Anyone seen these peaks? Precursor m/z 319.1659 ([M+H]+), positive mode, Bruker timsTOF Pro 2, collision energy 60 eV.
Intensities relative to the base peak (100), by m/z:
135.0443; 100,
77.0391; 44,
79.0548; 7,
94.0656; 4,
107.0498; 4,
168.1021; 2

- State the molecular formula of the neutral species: C17H22N2O4
- SMILES: c1oc(C(=O)N2CCC3(CC2)CC(O)CNC3=O)c2c1CCC2
